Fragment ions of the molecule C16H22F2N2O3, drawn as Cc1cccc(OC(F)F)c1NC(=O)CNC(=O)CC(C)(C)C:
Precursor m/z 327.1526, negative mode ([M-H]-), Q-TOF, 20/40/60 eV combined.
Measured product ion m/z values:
327.1522, 100% (C16H21F2N2O3-); 132.0452, 80% (C8H6NO-); 122.0611, 52% (C7H8NO-); 154.0875, 25% (C8H12NO2-); 229.0797, 22% (C10H11F2N2O2-); 277.1554, 10% (C15H21N2O3-); 179.0822, 6% (C9H11N2O2-); 259.1447, 5% (C15H19N2O2-); 172.0574, 3% (C8H8F2NO-); 131.0363, 3% (C8H5NO-); 121.0539, 2%
Ion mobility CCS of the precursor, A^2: 183.7
